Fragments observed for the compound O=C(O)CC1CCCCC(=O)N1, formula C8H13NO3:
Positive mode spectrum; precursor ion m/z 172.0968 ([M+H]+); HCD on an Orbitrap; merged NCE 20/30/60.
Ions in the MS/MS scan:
Peak m/z	Height	assignment
44.013	9	CH2NO+
67.054	38	C5H7+
69.070	26	C5H9+
84.081	19	C5H10N+
109.065	12	C7H9O+
112.076	100	C6H10NO+
154.086	47	C8H12NO2+
172.097	68	C8H14NO3+
